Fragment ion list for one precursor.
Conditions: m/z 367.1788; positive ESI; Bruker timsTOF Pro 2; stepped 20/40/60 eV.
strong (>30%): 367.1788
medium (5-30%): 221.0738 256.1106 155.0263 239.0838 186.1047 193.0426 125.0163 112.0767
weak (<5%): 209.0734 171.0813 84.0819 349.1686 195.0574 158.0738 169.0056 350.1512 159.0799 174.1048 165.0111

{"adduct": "[M+H]+", "formula": "C19H27ClN2O3", "smiles": "COc1ccc(Cl)cc1C1(CNC(=O)C2CCCC2N)CCOCC1"}
